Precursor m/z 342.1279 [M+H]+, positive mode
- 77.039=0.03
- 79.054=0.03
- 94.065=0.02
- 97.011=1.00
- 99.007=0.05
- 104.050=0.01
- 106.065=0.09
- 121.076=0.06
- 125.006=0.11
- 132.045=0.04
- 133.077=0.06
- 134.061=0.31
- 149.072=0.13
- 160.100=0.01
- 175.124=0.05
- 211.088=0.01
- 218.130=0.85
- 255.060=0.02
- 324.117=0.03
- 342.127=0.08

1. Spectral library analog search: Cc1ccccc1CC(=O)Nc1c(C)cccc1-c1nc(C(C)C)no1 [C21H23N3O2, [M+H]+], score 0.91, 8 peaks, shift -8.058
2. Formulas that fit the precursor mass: C15H20FN3O3S (-0.9 ppm), C18H19N3O2S (+2.4 ppm), C12H21ClF5NO2 (+7.4 ppm); 66 CHNOPSFCl formulas within 10 ppm
3. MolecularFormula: C18H19N3O2S
4. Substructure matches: amide; benzene ring; thiophene
5. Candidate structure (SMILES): c1ccsc1CC(=O)Nc1c(C)cccc1-c1nc(C(C)C)no1
6. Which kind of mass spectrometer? Bruker timsTOF Pro 2
7. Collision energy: 20/40/60 eV combined
8. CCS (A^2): 175.2
